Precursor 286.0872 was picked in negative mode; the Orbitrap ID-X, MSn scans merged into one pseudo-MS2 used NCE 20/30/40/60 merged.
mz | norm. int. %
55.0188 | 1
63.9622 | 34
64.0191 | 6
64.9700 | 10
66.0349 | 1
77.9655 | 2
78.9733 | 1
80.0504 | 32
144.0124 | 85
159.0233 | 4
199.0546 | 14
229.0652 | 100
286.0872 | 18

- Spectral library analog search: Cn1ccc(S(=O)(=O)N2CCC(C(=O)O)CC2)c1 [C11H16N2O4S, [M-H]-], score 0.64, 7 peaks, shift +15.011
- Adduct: [M-H]-
- What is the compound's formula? C11H17N3O4S
- Which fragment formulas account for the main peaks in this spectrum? 229.0652 C9H13N2O3S-; 144.0124 C5H6NO2S-; 63.9622 O2S-
- Suggested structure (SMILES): CNC(=O)c1cc(S(=O)(=O)N2CC(CO)C2)cn1C
